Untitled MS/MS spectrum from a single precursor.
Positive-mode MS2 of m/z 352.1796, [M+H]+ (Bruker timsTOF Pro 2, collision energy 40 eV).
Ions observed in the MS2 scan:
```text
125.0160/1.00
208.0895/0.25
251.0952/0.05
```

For [M+H]+ the neutral molecule weighs 352.1796 - 1.0073 = 351.1723.
With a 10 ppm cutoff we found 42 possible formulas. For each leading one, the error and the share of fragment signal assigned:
C13H23F2N5O4 +1.5 ppm, 100%
C16H25N5O2S -1.6 ppm, 100%
C18H26ClN3O2 +2.8 ppm, 100%
C18H26ClN3O2 or C13H23F2N5O4? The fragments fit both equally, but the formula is C18H26ClN3O2 (+2.8 ppm, RDBE 7).
Interpretation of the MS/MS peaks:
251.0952 C13H16ClN2O+, loss of C5H11NO
208.0895 C12H15ClN+, loss of C6H12N2O2
125.0160 C7H6Cl+, loss of C11H21N3O2; chlorobenzyl
Parts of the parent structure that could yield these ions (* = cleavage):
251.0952 *C(=O)NC1CCN(Cc2ccc(Cl)cc2)CC1
208.0895 *C1CCN(Cc2ccc(Cl)cc2)CC1
125.0160 *Cc1ccc(Cl)cc1
Structure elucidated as O=C(NC1CCN(Cc2ccc(Cl)cc2)CC1)NC1CCCOC1; its formula is C18H26ClN3O2.
